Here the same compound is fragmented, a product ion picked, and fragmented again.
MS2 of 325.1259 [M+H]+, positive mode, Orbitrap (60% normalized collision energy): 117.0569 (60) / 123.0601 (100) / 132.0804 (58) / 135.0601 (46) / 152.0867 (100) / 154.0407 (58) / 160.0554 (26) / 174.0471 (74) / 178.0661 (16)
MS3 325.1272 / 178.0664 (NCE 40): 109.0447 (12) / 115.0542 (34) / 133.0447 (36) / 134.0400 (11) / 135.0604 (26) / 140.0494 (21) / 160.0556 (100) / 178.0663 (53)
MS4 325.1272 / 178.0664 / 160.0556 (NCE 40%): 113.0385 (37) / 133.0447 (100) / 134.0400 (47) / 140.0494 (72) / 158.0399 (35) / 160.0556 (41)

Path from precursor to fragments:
C15H16F3N4O+, minus C5H7F2N3 gives C10H9FNO+, minus H2O gives C10H7FN+
1. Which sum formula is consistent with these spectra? C15H15F3N4O
2. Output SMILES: O=C(Nc1ccn(CC(F)F)n1)N1CCc2cc(F)ccc2C1
